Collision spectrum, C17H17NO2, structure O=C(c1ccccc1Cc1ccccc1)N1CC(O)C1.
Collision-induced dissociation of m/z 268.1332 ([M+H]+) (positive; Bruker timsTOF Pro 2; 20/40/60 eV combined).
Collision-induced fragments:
(91.0544, 55.0)
(118.0417, 5.3)
(118.0653, 5.5)
(119.0507, 11.3)
(146.0607, 56.3)
(151.0545, 7.8)
(152.0624, 13.4)
(165.0704, 21.6)
(167.0851, 5.5)
(176.0626, 11.6)
(177.0704, 30.4)
(178.0770, 16.4)
(190.0867, 28.8)
(194.0735, 14.7)
(195.0811, 100.0)
(268.1337, 70.5)
